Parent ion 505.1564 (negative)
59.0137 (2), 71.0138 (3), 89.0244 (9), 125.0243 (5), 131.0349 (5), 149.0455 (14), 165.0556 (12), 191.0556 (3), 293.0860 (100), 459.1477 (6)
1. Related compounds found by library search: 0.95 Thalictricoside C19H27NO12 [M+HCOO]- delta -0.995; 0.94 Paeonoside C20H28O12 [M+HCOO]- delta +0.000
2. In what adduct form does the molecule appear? [M+HCOO]-
3. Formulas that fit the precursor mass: C20H28O12 (+0.3 ppm), C25H24F4N2S (-3.1 ppm), C20H30FN2O5PS (-3.3 ppm); 144 CHNOPSFCl formulas within 5 ppm
4. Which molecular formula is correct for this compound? C20H28O12
5. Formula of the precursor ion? C21H29O14-
6. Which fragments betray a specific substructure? 59.0137 = acetate or sugar cross-ring ion
7. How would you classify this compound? Organooxygen compounds / Carbohydrates and carbohydrate conjugates
8. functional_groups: ketone, alcohol, methoxy, glycoside, benzene ring
9. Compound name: Neolloydosin
10. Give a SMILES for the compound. COc1cc(C(C)=O)ccc1OC1OC(COC2OCC(O)C(O)C2O)C(O)C(O)C1O
11. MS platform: Orbitrap ID-X
12. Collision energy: NCE 15%
